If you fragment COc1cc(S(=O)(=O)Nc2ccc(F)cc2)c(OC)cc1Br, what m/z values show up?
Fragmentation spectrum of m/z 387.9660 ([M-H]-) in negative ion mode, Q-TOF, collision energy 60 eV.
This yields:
	78.9195 | 100 Br-
	109.0343 | 9
	110.0416 | 55 C6H5FN-
	169.9373 | 4 C6H3BrO-
	186.0362 | 3
	197.9337 | 2
	198.9382 | 4 C7H4BrO2-
	198.9427 | 3
	214.9351 | 6
	273.9497 | 4
	293.9580 | 10
